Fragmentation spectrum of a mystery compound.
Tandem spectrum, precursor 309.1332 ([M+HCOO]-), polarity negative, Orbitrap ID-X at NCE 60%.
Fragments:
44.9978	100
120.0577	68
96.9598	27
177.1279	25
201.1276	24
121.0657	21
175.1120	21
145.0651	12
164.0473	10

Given [M+HCOO]-, one obtains M = 309.1332 - 44.9982 = 264.1350 Da.
The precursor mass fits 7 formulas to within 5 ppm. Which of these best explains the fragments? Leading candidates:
C9H21N4O3P -0.5 ppm, 87%
C16H21FS +0.7 ppm, 88%
C8H17FN6O3 +1.4 ppm, 91%
C15H20O4 -4.4 ppm, 91%
Fragment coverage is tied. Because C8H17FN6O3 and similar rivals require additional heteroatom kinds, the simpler C15H20O4 is chosen (-4.4 ppm; RDBE 6).
Top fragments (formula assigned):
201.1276 C14H17O-, loss of C2H4O5
177.1279 C12H17O-, loss of C4H4O5
121.0657 C8H9O-, loss of C8H12O5
120.0577 C8H8O-, loss of C8H13O5
44.9978 CHO2-, loss of C15H20O4
Assigned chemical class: Lipids and lipid-like molecules > Prenol lipids > Terpene lactones
Annotated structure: Blennin B (C15H20O4), CC1=C2CC(C)(C)CC2C(O)C2=C(C1)C(=O)OC2O
